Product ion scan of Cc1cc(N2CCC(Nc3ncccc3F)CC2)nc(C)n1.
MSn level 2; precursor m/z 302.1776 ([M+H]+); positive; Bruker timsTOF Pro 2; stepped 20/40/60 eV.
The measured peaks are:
**s over 30%** 136.088; 302.179
**m 5 to 30%** 107.061; 108.069; 151.068; 162.104; 190.135
